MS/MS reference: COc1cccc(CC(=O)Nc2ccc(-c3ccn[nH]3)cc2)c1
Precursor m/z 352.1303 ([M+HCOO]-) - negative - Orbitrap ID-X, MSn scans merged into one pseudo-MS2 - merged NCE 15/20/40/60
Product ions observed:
S, over 30%	306.1245 [C18H16N3O2-], 184.0515 [C10H6N3O-], 106.0425 [C7H6O-]
M, 5 to 30%	158.0722 [C9H8N3-], 121.0659 [C8H9O-], 41.9984 [CNO-]
W, up to 5%	121.0293, 44.9977
